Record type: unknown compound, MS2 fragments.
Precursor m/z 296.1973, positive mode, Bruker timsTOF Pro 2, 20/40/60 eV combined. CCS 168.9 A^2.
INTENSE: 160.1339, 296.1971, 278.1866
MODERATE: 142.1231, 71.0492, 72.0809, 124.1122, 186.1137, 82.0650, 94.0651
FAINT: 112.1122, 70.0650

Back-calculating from [M+H]+, 296.1973 - 1.0073 yields a neutral mass of 295.1900 Da.
Candidates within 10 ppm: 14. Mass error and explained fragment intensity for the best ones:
C15H25N3O3 +1.5 ppm, 100%
C12H26FN3O4 -2.4 ppm, 88%
C9H26N7O2P +5.0 ppm, 95%
C8H22FN9O2 +6.7 ppm, 95%
Since C15H25N3O3 explains more fragment intensity than any rival, it was chosen (+1.5 ppm, RDBE 5).
Which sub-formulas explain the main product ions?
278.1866 C15H24N3O2+, loss of water (H2O)
186.1137 C9H16NO3+, loss of C6H10N2
160.1339 C8H18NO2+, loss of C7H8N2O
142.1231 C8H16NO+, loss of C7H10N2O2
124.1122 C8H14N+, loss of C7H12N2O3
94.0651 C6H8N+, loss of C9H18N2O3
82.0650 C5H8N+, loss of C10H18N2O3
72.0809 C4H10N+, loss of C11H16N2O3
71.0492 C4H7O+, loss of C11H19N3O2
Compound: CC1(C)CN(C(=O)NCC2(CC#N)CC2)CC(CCO)O1; Formula: C15H25N3O3
